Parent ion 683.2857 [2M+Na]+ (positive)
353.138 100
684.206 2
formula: C20H18N4O
fragments: 353.138 C20H18N4NaO+
instrument: Bruker timsTOF Pro 2
collision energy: 20 eV
ccs: 239.1
